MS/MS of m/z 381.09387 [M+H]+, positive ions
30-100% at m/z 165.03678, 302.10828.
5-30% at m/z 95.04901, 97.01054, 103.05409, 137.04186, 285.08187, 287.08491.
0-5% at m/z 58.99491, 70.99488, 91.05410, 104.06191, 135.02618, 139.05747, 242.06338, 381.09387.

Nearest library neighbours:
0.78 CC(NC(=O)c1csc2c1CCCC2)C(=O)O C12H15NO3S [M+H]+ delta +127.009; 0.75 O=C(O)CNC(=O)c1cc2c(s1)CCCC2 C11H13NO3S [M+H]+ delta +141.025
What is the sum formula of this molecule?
C17H20N2O4S2
What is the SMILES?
c12c(C(=O)Nc3ccc(OC)c(NS(C)(=O)=O)c3)csc1CCCC2
Instrument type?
Orbitrap ID-X, MSn scans merged into one pseudo-MS2
Which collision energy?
NCE 20/30/40/60 merged
